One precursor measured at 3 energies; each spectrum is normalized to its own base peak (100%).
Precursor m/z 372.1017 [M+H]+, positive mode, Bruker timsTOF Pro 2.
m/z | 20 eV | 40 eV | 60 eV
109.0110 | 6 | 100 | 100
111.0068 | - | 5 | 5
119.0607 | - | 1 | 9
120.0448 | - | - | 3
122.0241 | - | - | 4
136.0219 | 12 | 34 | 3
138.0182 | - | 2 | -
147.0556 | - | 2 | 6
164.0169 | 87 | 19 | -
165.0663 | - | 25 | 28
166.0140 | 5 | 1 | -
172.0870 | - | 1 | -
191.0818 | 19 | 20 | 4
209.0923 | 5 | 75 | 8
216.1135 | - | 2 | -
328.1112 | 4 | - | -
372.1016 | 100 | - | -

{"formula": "C18H17N3O4S", "smiles": "O=C(OCc1coc(-c2cccs2)n1)c1ccc(N2CCOCC2)nc1"}
